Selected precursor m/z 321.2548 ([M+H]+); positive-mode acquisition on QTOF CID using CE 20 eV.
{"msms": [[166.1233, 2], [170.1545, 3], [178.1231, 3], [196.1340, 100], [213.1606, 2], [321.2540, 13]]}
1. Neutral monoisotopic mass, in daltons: 320.2464
2. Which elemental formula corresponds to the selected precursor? C19H33N2O2+
3. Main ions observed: 196.1340 C11H18NO2+
4. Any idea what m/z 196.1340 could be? C11H18NO2+
5. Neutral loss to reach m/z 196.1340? C8H15N
6. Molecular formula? C19H32N2O2
7. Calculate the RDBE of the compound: 5
8. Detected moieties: urea; piperidine
9. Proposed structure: O=C(NCC1(C2CC2)CCC1)N1CCC(C2CCOCC2)CC1
